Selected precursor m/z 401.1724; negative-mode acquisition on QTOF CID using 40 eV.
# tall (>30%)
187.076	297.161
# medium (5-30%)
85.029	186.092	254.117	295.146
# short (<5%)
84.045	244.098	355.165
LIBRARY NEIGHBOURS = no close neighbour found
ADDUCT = [M+HCOO]-
FORMULA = C20H24N2O4
RDBE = 10
SMILES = O=C(COc1ccc2oc3c(c2c1)CCCC3)NCCNC(=O)C1CC1
